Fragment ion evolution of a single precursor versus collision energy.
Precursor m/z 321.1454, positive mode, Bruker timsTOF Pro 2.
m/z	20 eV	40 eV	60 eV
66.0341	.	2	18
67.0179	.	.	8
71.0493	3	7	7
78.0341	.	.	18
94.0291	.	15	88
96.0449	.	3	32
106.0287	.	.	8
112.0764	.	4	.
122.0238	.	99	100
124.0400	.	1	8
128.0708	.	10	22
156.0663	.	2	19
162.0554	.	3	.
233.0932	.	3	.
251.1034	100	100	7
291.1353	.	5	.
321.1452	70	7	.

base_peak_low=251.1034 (C12H15N2O4+); base_peak_high=122.0238 (C6H4NO2+)
Adduct: [M+H]+
Formula: C16H20N2O5
Smiles: C1(Oc2cc(C(=O)N3CC4COCC(C3)O4)ccn2)CCOC1
